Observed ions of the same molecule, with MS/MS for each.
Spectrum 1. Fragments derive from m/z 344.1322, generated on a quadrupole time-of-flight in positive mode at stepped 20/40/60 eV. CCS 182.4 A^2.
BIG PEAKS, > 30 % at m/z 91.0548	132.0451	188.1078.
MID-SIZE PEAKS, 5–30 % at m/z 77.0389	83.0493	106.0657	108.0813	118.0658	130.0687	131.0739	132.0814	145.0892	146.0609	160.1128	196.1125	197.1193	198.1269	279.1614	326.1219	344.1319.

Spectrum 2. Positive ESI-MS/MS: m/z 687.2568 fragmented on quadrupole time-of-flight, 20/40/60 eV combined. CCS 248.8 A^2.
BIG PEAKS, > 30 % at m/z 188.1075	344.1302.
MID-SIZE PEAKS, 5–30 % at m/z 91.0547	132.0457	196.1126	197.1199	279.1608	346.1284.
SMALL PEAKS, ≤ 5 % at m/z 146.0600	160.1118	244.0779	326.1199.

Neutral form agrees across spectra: 343.1249 from 344.1322 as [M+H]+, 343.1248 from 687.2568 as [2M+H]+.
1. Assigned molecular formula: C19H21NO3S
2. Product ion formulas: from the [M+H]+ precursor, 188.1078 C12H14NO+; 160.1128 C11H14N+; 146.0609 C9H8NO+; 132.0451 C8H6NO+; 91.0548 C7H7+
3. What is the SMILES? CC1CC1C(=O)Nc1cccc(CS(=O)(=O)Cc2ccccc2)c1
